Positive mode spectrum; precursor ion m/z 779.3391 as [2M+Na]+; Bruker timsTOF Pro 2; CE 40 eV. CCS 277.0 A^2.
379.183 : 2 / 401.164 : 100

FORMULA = C23H23FN2O2
